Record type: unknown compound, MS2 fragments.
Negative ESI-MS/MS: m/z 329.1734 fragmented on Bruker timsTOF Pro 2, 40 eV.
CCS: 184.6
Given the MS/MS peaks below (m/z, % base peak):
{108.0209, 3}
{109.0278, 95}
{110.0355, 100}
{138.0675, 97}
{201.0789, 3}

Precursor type [M-H]-; M(neutral) = 329.1734 + 1.0073 = 330.1807 Da.
Mass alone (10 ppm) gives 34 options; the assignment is C16H22N6O2, error +0.8 ppm, RDBE 9.
Assign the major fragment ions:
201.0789 C10H9N4O-, loss of C6H12N2O
138.0675 C6H8N3O-, loss of C10H13N3O
110.0355 C4H4N3O-, loss of C12H17N3O
Hence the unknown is CCOc1cc(NC2CC(=O)N(C)C2c2cnn(C)c2C)ncn1, corresponding to C16H22N6O2.
